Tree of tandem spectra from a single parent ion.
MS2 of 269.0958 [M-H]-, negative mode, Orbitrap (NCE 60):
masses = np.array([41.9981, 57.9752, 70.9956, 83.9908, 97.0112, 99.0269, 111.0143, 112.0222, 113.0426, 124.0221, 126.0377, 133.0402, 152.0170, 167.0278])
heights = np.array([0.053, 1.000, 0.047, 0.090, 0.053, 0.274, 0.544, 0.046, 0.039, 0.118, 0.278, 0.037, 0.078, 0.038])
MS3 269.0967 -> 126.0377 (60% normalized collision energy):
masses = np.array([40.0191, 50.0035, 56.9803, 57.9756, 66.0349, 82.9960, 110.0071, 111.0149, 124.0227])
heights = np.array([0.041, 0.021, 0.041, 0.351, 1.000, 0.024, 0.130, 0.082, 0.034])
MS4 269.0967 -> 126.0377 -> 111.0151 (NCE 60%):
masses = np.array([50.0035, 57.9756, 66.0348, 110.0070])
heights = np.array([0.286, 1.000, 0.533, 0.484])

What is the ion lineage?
C12H17N2O3S- -(C6H9NO3)-> C6H8NS- -(CH3)-> C5H5NS-
FORMULA	C12H18N2O3S
SMILES	CCCN(CC(=O)O)C(=O)c1ncsc1C(C)C
